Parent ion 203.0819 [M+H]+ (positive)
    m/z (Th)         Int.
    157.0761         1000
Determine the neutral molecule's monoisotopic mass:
202.0742
Formula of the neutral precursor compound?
C11H10N2O2
Calculated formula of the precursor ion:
C11H11N2O2+
Which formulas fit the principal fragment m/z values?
157.0761 C10H9N2+
Which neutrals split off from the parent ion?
CH2O2 (formic acid (or H2O + CO)) to 157.0761
Structural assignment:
O=C(O)Cc1ccn(-c2ccccc2)n1
Instrument:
Orbitrap ID-X
Which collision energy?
30% (normalized)
